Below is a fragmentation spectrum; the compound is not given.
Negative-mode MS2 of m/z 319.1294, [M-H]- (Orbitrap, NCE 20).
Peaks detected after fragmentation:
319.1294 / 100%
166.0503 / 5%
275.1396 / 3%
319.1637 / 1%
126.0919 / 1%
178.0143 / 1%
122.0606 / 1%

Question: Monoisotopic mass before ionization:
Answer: 320.1372
Question: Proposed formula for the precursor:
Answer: C16H19N2O5-
Question: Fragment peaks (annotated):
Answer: 275.1396 C15H19N2O3-, 166.0503 C8H8NO3-
Question: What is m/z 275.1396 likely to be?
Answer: C15H19N2O3-
Question: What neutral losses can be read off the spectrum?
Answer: CO2 (carbon dioxide) to 275.1396
Question: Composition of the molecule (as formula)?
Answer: C16H20N2O5
Question: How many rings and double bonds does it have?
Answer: 8
Question: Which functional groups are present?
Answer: carboxylic acid; amide; lactam; methoxy; benzene ring
Question: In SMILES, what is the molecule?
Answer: COc1cc(NC(=O)CN2CCCCCC2=O)ccc1C(=O)O
